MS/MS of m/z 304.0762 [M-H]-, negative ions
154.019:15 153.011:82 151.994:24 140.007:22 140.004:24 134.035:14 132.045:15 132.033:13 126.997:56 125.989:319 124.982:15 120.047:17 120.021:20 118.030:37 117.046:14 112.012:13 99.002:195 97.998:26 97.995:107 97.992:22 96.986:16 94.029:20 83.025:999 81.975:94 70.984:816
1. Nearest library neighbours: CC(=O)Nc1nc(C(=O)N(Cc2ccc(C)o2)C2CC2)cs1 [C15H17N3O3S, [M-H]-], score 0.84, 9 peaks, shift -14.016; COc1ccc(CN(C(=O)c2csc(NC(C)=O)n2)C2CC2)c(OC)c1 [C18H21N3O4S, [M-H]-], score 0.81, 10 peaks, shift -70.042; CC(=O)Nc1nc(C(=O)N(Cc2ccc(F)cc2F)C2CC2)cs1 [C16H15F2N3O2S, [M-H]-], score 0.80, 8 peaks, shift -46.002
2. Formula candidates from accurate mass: C14H15N3O3S (+0.2 ppm), C7H18ClFN5O3P (+4.9 ppm), C16H16ClNO3 (+5.3 ppm); 53 CHNOPSFCl formulas within 10 ppm
3. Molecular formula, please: C14H15N3O3S
4. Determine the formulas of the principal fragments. 125.989 C4H2N2OS-; 99.002 C3H3N2S-; 97.995 C3H2N2S-
5. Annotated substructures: amide, furan, thiazole
6. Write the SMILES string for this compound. CC(=O)Nc1nc(C(=O)N(Cc2ccco2)C2CC2)cs1
7. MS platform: Bruker timsTOF Pro 2
8. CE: 60 eV
9. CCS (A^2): 172.7
